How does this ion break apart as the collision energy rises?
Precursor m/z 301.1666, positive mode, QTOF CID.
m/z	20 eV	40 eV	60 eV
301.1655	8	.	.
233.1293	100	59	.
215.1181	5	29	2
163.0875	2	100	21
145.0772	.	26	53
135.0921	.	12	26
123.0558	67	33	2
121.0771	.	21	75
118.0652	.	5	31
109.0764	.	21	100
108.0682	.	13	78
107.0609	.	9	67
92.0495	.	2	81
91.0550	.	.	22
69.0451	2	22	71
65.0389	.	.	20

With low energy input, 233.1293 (C13H17N2O2+) is the prominent product ion; with high energy input, 109.0764 (C6H9N2+) is.
What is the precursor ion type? [M+H]+. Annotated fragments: 233.1293 C13H17N2O2+; 215.1181 C13H15N2O+; 163.0875 C9H11N2O+; 145.0772 C9H9N2+; 135.0921 C8H11N2+; 123.0558 C6H7N2O+; 121.0771 C7H9N2+; 118.0652 C8H8N+. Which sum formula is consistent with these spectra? C16H20N4O2. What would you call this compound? 2-methyl-N-{4-[3-(1H-pyrazol-1-yl)propanamido]phenyl}propanamide. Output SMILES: c1(NC(=O)CCn2cccn2)ccc(NC(=O)C(C)C)cc1.
